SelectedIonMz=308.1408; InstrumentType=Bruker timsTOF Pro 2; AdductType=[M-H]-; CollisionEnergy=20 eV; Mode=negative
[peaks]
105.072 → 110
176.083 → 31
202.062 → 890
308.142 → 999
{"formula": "C18H19N3O2", "fragments": "202.062 C10H8N3O2-, 176.083 C9H10N3O-, 105.072 C8H9-", "smiles": "Cc1ccccc1CC(=O)Nc1ccc(NC(=O)C2CC2)nc1"}
